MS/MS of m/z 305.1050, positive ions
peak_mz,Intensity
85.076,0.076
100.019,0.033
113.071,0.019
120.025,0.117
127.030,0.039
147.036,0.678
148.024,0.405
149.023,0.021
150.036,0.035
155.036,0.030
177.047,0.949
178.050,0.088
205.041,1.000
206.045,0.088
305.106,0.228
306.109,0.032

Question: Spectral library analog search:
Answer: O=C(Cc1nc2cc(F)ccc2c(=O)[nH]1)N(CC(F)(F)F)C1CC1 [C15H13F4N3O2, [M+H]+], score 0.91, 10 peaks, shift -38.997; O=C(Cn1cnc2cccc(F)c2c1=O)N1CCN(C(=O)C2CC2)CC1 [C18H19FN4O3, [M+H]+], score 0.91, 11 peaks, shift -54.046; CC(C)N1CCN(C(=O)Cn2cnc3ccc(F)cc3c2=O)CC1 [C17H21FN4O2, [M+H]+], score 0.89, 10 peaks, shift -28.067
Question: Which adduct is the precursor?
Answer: [M+H]+
Question: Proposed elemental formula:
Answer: C14H13FN4O3
Question: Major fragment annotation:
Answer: 205.041 C10H6FN2O2+; 177.047 C9H6FN2O+; 147.036 C8H4FN2+; 127.030 C8H3N2+; 85.076 C4H9N2+
Question: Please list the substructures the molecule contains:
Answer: amide; lactam; benzene ring; piperazine; pyrimidine; aryl fluoride
Question: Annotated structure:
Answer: O=C1CN(C(=O)Cn2cnc3c(F)cccc3c2=O)CCN1
Question: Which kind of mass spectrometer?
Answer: Bruker timsTOF Pro 2
Question: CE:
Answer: stepped 20/40/60 eV
Question: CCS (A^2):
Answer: 170.4
